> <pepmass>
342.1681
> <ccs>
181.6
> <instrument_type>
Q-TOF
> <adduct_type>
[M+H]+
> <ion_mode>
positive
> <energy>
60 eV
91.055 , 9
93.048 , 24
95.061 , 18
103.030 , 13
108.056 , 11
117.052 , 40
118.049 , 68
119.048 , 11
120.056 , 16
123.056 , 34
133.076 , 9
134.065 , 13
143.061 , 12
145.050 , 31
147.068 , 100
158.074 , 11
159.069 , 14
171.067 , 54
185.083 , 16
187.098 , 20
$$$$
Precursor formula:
C16H20N7O2+
Precursor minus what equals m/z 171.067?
C7H13N3O2
What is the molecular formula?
C16H19N7O2
Can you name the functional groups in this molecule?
aniline nitrogen, pyridine, pyrrolidine, pyrimidine
Best-matching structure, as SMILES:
c1(N2CCC(Nc3cccc4nncn34)C2)cc(=O)n(C)c(=O)n1C
